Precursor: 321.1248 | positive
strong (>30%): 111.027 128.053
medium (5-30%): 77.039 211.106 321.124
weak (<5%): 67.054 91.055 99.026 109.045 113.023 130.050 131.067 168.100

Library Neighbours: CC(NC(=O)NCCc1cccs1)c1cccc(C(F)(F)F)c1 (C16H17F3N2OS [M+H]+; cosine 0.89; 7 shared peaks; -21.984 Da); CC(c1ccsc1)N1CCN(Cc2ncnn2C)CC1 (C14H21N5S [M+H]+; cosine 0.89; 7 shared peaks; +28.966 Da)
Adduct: [M+H]+
Neutral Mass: 320.1170
Formula: C14H19F3N2OS
Smiles: c1(CCNC(=O)NC2CCC(C(F)(F)F)CC2)cccs1
Instrument: Bruker timsTOF Pro 2
Collision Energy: stepped 20/40/60 eV
Ccs: 172.5
